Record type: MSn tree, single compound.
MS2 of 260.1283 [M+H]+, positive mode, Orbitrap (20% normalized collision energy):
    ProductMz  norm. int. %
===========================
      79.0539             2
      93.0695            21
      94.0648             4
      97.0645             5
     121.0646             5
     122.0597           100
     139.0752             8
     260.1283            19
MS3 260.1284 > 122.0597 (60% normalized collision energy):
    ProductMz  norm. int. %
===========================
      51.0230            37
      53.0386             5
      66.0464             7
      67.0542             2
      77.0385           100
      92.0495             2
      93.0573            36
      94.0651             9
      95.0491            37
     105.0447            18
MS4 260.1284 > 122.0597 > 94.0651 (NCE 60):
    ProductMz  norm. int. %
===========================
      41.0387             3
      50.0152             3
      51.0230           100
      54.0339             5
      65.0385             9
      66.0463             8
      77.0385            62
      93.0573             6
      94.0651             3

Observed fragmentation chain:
C15H18NO3+ -(C8H10O2)-> C7H8NO+ -(CO)-> C6H8N+
Formula: C15H17NO3
Class: Organic acids and derivatives > Carboxylic acids and derivatives > Amino acids, peptides, and analogues
Smiles: CC=CC=CC(CC(=O)O)Nc1ccc(C=O)cc1
